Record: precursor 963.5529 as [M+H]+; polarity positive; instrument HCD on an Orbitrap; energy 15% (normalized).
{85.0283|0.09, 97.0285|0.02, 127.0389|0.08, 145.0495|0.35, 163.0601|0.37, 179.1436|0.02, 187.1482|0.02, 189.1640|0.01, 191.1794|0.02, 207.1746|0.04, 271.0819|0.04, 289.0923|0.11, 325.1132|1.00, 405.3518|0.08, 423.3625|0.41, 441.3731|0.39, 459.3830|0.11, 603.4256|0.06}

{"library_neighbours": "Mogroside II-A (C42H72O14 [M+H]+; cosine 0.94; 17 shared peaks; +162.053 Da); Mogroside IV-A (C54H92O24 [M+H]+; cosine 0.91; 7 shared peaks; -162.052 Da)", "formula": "C48H82O19", "fragments": "459.3830 C30H51O3+, 441.3731 C30H49O2+, 423.3625 C30H47O+, 163.0601 C6H11O5+, 145.0495 C6H9O4+", "name": "Mogroside III A1", "smiles": "CC(CCC(OC1OC(COC2OC(CO)C(O)C(O)C2O)C(O)C(O)C1OC1OC(CO)C(O)C(O)C1O)C(C)(C)O)C1CCC2(C)C3CC=C4C(CCC(O)C4(C)C)C3(C)C(O)CC12C"}
